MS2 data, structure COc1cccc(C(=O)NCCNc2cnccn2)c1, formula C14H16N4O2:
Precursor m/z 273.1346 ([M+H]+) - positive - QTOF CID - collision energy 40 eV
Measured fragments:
strong (>30%): 77.0386 [C6H5+] 107.0494 [C7H7O+] 135.0445 [C8H7O2+]
medium (5-30%): 92.0257 [C4H2N3+] 122.0715 [C6H8N3+] 178.0868 [C10H12NO2+]
weak (<5%): 79.0541 [C6H7+]
